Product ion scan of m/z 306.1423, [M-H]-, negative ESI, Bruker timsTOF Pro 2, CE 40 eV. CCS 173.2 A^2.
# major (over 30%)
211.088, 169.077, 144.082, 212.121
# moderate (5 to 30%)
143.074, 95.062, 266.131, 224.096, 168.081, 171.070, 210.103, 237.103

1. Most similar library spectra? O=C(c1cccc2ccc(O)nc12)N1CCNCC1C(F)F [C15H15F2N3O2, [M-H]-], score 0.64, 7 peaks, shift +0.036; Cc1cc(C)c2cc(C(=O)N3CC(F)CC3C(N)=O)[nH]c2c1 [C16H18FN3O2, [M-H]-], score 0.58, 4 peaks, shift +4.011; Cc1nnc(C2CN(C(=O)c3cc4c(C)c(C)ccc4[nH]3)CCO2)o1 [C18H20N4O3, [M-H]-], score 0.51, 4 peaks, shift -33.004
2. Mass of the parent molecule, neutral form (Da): 307.1496
3. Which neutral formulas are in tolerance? C16H19F2N3O (-0.1 ppm), C8H21ClF3N7 (-1.1 ppm), C13H26ClN3OS (+3.5 ppm), C8H20F3N5O4 (+9.2 ppm); 23 CHNOPSFCl formulas within 10 ppm
4. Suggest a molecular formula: C16H19F2N3O
5. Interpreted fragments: 266.131 C16H16N3O-; 224.096 C14H12N2O-; 211.088 C13H11N2O-; 210.103 C13H12N3-; 171.070 C11H9NO-; 169.077 C11H9N2-; 143.074 C10H9N-; 95.062 C5H7N2-
6. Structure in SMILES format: Cc1cc(C)c2cc(C(=O)N3CCNCC3C(F)F)[nH]c2c1
